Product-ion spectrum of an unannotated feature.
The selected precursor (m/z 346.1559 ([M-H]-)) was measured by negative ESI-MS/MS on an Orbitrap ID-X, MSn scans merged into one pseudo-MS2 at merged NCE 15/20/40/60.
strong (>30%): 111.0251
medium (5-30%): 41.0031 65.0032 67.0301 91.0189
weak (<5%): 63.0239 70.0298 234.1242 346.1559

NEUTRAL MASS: 347.1645
FORMULA: C18H22FN3O3
RDBE: 9
SMILES: O=C(CCOc1ccccc1F)NC1CC(Cn2ccnc2)CC1O
